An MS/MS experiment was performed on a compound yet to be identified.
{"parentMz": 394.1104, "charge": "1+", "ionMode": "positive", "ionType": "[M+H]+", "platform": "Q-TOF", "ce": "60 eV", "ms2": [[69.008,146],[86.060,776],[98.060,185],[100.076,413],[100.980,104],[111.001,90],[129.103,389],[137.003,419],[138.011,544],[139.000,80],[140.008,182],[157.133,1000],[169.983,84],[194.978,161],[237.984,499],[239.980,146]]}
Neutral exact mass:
393.1026
Calculated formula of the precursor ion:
C17H21ClN5O2S+
Major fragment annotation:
237.984 C9H5ClN3OS+, 157.133 C8H17N2O+, 129.103 C6H13N2O+, 100.076 C5H10NO+, 86.060 C4H8NO+
Fragment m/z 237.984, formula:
C9H5ClN3OS+
Which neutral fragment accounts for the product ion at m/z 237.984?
C8H16N2O
Any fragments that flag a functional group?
100.076 = methylene-morpholinium
Best-fit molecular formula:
C17H20ClN5O2S
Determine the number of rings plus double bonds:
10
Which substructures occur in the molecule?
tertiary amine; urea; benzene ring; piperidine; morpholine; aryl chloride
Any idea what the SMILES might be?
CN(C(=O)Nc1nnc(-c2cccc(Cl)c2)s1)C1CCN2CCOC1C2
Known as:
3-[5-(3-chlorophenyl)-1,3,4-thiadiazol-2-yl]-1-methyl-1-{4-oxa-1-azabicyclo[3.3.1]nonan-6-yl}urea
